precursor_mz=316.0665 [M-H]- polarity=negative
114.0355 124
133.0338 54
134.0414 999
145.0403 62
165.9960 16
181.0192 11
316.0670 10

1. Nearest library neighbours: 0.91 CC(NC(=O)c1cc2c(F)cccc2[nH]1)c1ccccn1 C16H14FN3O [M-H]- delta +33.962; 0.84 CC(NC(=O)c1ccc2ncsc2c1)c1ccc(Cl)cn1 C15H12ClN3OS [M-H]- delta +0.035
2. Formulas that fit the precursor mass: C13H16FNO5S (+1.4 ppm), C16H13ClFN3O (+2.1 ppm), C14H12FN5OS (-2.8 ppm), C8H20ClN5O2S2 (-2.9 ppm), C19H9F2N3 (-8.4 ppm); 57 CHNOPSFCl formulas within 10 ppm
3. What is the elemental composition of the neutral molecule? C16H13ClFN3O
4. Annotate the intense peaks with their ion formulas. 145.0403 C8H5N2O-, 134.0414 C8H5FN-, 133.0338 C8H4FN-, 114.0355 C8H4N-
5. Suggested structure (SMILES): CC(NC(=O)c1cc2c(F)cccc2[nH]1)c1ccc(Cl)cn1
6. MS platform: Bruker timsTOF Pro 2
7. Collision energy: 40 eV
8. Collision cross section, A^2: 177.4
